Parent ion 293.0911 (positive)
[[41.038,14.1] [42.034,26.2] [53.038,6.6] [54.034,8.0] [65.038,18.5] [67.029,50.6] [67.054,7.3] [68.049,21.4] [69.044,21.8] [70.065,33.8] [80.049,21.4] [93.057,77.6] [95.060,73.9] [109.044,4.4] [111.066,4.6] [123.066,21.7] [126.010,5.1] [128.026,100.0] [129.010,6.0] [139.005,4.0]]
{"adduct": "[M+H]+", "formula": "C12H13ClN6O", "precursor_ion": "C12H14ClN6O+", "fragments": "128.026 C6H7ClN+, 123.066 C5H7N4+, 95.060 C5H7N2+, 93.057 C6H7N+, 80.049 C5H6N+, 70.065 C4H8N+, 68.049 C4H6N+, 41.038 C3H5+", "smiles": "O=C(Nc1cccc(Cl)c1)NC1(c2nn[nH]n2)CCC1", "instrument": "Orbitrap ID-X", "collision_energy": "NCE 60"}
